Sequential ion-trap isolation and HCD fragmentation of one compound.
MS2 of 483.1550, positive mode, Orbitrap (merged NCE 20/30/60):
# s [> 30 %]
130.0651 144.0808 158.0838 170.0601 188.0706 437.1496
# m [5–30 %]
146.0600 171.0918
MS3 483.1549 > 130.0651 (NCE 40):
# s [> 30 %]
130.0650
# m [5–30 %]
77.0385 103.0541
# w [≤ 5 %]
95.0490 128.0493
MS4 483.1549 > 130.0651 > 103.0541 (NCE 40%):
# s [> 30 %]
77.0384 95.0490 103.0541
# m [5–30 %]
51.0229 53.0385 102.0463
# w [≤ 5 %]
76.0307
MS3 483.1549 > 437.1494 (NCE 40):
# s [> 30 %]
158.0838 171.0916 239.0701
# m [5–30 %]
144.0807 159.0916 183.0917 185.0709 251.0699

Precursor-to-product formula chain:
C28H23N2O6+ -(C19H15NO6)-> C9H8N+ -(CHN)-> C8H7+
C28H23N2O6+ -(CH2O2)-> C27H21N2O4+
Q: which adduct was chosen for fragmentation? [M+H]+
Give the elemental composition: C28H22N2O6
Compound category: Phenylpropanoids and polyketides > Neoflavonoids > Neoflavones
Elucidated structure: O=C(COc1ccc2c(-c3ccccc3)cc(=O)oc2c1)NC(Cc1c[nH]c2ccccc12)C(=O)O
